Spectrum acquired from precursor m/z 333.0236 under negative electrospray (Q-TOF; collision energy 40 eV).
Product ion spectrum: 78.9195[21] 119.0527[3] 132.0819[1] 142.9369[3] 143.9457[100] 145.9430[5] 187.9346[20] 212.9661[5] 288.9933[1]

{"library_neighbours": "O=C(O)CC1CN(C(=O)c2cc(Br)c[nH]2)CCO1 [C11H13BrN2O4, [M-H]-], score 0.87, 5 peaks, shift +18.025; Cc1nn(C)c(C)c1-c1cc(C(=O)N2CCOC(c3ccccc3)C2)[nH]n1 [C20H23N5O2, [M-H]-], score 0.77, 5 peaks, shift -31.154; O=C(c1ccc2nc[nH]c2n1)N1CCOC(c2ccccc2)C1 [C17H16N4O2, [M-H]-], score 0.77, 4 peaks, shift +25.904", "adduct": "[M-H]-", "formula": "C15H15BrN2O2", "fragments": "212.9661 C7H6BrN2O-; 143.9457 C4H3BrN-; 78.9195 Br-", "diagnostic_ions": "78.9195 = bromide", "smiles": "C1(c2ccccc2)CN(C(=O)c2cc(Br)c[nH]2)CCO1"}
